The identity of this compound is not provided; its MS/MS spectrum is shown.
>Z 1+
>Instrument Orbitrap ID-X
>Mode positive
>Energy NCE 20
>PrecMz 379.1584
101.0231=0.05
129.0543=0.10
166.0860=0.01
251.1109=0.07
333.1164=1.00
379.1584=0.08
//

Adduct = [M+H]+
Formula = C15H21F3N4O4
Smiles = CCOC(=O)CCC(=O)N1CCC(n2nc(C(F)(F)F)n(C)c2=O)CC1
